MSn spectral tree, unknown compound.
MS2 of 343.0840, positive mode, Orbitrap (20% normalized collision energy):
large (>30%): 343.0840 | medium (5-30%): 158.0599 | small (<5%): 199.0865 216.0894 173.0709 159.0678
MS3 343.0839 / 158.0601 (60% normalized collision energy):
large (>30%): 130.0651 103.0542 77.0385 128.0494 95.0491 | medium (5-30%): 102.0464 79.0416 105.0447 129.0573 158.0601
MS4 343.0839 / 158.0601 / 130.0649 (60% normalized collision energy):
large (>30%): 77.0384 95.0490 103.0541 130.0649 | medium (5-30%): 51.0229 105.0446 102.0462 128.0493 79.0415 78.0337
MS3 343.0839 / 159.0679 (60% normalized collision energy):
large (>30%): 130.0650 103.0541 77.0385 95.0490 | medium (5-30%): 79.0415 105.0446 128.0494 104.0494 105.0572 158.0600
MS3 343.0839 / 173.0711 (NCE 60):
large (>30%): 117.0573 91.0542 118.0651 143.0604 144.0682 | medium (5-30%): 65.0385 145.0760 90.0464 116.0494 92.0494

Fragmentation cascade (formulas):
C18H16ClN2O3+, minus C8H8ClNO2 gives C10H8NO+, minus CO gives C9H8N+
C18H16ClN2O3+, minus C8H7ClO2 gives C10H9N2O+
Adduct	[M+H]+
Formula	C18H15ClN2O3
Smiles	O=C(COc1ccc(Cl)cc1)NCc1cccnc1-c1ccco1
